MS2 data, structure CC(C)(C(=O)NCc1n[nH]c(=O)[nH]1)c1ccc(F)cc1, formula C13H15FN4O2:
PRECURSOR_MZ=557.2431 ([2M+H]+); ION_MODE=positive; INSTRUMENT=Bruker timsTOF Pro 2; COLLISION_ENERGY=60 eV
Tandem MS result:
98.036; 5
109.045; 12
115.062; 9
137.077; 100
Ion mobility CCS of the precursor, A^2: 232.2
